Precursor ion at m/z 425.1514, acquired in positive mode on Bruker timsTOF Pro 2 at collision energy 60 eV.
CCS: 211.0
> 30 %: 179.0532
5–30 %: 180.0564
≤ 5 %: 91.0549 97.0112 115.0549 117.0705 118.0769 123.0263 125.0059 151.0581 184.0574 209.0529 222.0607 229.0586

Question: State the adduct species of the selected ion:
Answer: [M+H]+
Question: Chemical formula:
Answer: C21H23F3N2O2S
Question: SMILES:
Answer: c12sc(C(=O)Nc3ccc(N4CCOCC4)cc3C(F)(F)F)cc1CCCCC2
